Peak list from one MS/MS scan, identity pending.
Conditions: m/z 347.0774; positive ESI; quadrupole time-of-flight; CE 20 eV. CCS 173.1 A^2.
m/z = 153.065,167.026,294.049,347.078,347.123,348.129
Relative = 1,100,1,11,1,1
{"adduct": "[M+H]+", "formula": "C15H14ClF3N2O2", "smiles": "N#CCCN(CC(F)(F)F)C(=O)C1CCOc2ccc(Cl)cc21"}
